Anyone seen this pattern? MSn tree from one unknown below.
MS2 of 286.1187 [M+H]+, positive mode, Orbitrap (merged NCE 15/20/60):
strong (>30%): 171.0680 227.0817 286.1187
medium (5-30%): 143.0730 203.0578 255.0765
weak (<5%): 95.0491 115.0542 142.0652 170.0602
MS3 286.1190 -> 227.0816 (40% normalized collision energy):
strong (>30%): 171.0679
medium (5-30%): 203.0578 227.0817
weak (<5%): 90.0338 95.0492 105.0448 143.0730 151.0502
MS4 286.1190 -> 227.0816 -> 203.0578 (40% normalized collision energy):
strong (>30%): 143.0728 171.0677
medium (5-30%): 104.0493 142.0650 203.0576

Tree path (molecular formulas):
C15H16N3O3+ -(C2H5NO)-> C13H11N2O2+
Top-ranked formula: C15H15N3O3. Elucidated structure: CNC(=O)CNC(=O)c1ccnc(Oc2ccccc2)c1.
